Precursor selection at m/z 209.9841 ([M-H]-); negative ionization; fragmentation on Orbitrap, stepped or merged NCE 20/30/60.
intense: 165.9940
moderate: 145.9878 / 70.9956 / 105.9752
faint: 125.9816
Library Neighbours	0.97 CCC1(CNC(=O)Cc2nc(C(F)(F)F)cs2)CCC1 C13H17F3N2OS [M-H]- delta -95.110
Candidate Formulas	C6H4F3NO2S (-0.5 ppm), C5H7Cl2N3O2 (-0.7 ppm), C8H2FNO5 (-1.5 ppm), C9H3F2NOS (+4.9 ppm)
Formula	C6H4F3NO2S
Smiles	O=C(O)Cc1nc(C(F)(F)F)cs1
Name	2-[4-(trifluoromethyl)-1,3-thiazol-2-yl]acetic acid
